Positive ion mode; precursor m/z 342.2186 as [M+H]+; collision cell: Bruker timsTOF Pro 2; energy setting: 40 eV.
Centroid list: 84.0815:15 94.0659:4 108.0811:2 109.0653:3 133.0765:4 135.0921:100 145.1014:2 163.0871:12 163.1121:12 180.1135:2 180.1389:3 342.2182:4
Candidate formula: C20H27N3O2
Please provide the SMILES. CCc1ccc(C2CCCCN2C(=O)C2CCc3cnn(C)c3C2)o1
Identify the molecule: 6-[2-(5-ethylfuran-2-yl)piperidine-1-carbonyl]-1-methyl-4,5,6,7-tetrahydro-1H-indazole
